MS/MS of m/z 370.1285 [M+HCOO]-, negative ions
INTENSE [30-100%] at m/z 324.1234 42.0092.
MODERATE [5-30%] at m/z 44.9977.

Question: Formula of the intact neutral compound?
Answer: C14H20ClN5O2
Question: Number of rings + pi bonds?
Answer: 7
Question: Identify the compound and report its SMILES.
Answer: c1c(CNc2nnnn2CCCC)cc(Cl)c(OC)c1OC
Question: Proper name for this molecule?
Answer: 1-butyl-N-(3-chloro-4,5-dimethoxybenzyl)-1H-tetrazol-5-amine
Question: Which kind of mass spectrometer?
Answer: Orbitrap ID-X
Question: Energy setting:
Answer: stepped or merged NCE 15/20/60
